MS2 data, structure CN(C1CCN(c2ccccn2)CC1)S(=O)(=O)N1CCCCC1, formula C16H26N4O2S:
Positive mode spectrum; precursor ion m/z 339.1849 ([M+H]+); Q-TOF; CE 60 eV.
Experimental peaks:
161.108|5[C10H13N2+] 159.093|4[C10H11N2+] 146.084|3[C9H10N2+] 145.077|5[C9H9N2+] 133.077|25[C8H9N2+] 132.069|4[C8H8N2+] 119.061|6[C7H7N2+] 118.058|3 116.050|4[C8H6N+] 107.061|100[C6H7N2+] 80.050|3[C5H6N+] 78.034|39[C5H4N+].
Collision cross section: 175.2
